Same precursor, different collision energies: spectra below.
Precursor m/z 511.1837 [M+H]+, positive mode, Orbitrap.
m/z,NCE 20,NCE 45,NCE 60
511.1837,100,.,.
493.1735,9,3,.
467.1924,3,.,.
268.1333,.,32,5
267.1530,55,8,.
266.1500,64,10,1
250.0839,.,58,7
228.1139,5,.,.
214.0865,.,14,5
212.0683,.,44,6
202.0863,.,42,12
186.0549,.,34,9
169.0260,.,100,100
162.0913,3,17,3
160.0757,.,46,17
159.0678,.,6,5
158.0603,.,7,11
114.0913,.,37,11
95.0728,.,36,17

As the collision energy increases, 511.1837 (C28H26F3N2O4+) gives way to 169.0260 (C9H4F3+) as the dominant ion.
{"fragments": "268.1333 C17H18NO2+; 250.0839 C14H11F3N+; 214.0865 C13H12NO2+; 212.0683 C11H9F3N+; 202.0863 C12H12NO2+; 186.0549 C11H8NO2+; 169.0260 C9H4F3+; 162.0913 C10H12NO+", "formula": "C28H25F3N2O4", "smiles": "COc1ccc2nccc(C(=O)CCC3CCN(CC#Cc4cc(F)cc(F)c4F)CC3C(=O)O)c2c1"}
